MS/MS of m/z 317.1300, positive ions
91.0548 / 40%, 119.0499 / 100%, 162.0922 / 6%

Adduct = [M+H]+
Neutral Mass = 316.1223
Formula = C17H17FN2O3
Precursor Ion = C17H18FN2O3+
Groups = amide; benzene ring; aryl fluoride
Smiles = CN(C)C(=O)c1cccc(COc2cccc(F)c2C(N)=O)c1
Instrument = Bruker timsTOF Pro 2
Collision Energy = 40 eV
Ccs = 165.3
